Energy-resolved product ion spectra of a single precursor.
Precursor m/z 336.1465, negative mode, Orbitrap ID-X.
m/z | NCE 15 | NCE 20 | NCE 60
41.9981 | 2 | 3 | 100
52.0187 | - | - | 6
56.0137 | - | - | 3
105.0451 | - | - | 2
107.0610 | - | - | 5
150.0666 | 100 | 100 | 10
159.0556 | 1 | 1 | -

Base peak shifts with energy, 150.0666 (C7H8N3O-) first, then 41.9981 (CNO-) at the top of the ramp.
ADDUCT	[M-H]-
FRAGMENTS	150.0666 C7H8N3O-, 41.9981 CNO-
FORMULA	C18H19N5O2
SMILES	CC(Cc1nc(-c2ccccc2)no1)NC(=O)c1n[nH]c2c1CCC2
